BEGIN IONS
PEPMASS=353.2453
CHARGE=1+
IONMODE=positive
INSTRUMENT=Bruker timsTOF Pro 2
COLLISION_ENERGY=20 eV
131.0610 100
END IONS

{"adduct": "[M+H]+", "formula": "C20H28N6", "fragments": "131.0610 C8H7N2+", "groups": "tertiary amine, pyridine, piperidine, pyrazole", "smiles": "CN(Cc1cnn2ccccc12)CC1CCCN(C)C1c1cnn(C)c1"}
